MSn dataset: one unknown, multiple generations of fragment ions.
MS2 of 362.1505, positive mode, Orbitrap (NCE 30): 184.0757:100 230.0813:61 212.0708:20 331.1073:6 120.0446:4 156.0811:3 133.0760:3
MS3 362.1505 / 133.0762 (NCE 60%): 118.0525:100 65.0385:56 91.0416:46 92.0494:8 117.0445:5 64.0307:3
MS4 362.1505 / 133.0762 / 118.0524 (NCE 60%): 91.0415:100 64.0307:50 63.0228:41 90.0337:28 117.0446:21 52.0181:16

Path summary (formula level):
C21H20N3O3+, minus C13H11NO3 gives C8H9N2+, minus CH3 gives C7H6N2+
{"adduct": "[M+H]+", "formula": "C21H19N3O3", "smiles": "CNC(=O)c1cccc(NC(=O)c2nc(-c3ccccc3)oc2C2CC2)c1"}
